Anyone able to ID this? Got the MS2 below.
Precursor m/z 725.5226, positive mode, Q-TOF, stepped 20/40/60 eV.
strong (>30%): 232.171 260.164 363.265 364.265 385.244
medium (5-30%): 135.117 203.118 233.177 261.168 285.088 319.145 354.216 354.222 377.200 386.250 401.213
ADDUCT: [2M+H]+
FORMULA: C21H34N2O3
SMILES: CCC(COC)NC(=O)C1CCCN1C(=O)C12CC3CC(CC(C3)C1)C2
NAME: 1-(adamantane-1-carbonyl)-N-(1-methoxybutan-2-yl)pyrrolidine-2-carboxamide
